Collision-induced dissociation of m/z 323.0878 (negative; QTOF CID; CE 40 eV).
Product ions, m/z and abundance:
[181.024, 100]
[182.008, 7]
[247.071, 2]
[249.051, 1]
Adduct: [M-H]-
Formula: C15H17FN2O3S
Smiles: COC(=O)CC(C)CC(=O)Nc1nc2c(C)c(F)ccc2s1
